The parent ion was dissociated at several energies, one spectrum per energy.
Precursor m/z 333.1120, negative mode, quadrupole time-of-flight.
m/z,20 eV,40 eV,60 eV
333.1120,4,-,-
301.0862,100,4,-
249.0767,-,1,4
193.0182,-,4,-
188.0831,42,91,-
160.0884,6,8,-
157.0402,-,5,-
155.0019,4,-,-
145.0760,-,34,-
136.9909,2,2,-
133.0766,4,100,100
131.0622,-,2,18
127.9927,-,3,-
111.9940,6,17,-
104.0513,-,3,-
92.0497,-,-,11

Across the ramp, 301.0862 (C15H14ClN4O-) is the base peak at the low end and 133.0766 (C8H9N2-) at the high end.
Q: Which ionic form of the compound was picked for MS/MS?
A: [M-H]-
Q: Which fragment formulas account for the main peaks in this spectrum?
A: 301.0862 C15H14ClN4O-, 188.0831 C10H10N3O-, 133.0766 C8H9N2-, 131.0622 C8H7N2-, 92.0497 C6H6N-
Q: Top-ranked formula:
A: C16H19ClN4O2
Q: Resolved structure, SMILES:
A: c1cncc(Cl)c1C(=O)N1CC(OC)CC1c1nc(C)c(C)[nH]1
